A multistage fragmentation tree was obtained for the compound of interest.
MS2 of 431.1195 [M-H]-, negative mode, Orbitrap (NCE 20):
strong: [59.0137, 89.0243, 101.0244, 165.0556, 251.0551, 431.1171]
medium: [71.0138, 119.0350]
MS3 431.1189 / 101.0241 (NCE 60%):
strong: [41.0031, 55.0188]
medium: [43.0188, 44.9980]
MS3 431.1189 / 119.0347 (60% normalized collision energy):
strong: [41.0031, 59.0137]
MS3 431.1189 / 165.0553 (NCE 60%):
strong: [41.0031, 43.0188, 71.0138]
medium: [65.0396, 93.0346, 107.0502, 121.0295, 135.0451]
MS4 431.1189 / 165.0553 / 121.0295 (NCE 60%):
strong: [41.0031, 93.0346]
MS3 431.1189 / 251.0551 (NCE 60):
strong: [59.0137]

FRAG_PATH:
C18H23O12-, minus C14H18O9 gives C4H5O3-
C18H23O12-, minus C14H16O8 gives C4H7O4-
C18H23O12-, minus C9H14O9 gives C9H9O3-, minus C2H4O gives C7H5O2-
C18H23O12-, minus C6H12O6 gives C12H11O6-
{"formula": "C18H24O12", "smiles": "CC(=O)OCC1=CC(O)C2C(C(=O)O)=COC(OC3OC(CO)C(O)C(O)C3O)C12", "name": "Asperulosidic acid"}
